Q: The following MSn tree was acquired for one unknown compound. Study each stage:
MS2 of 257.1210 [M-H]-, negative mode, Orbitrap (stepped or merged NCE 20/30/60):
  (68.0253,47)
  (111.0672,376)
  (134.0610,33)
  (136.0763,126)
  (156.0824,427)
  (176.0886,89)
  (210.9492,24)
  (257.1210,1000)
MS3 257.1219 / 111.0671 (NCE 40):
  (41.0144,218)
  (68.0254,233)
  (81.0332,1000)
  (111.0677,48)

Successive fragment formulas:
C11H15F2N4O-, minus C7H8F2O gives C4H7N4-
1. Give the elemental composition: C11H16F2N4O
2. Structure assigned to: 4,4-difluoro-N-methyl-N-[(4H-1,2,4-triazol-3-yl)methyl]cyclohexane-1-carboxamide
3. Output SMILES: CN(Cc1ncn[nH]1)C(=O)C1CCC(F)(F)CC1
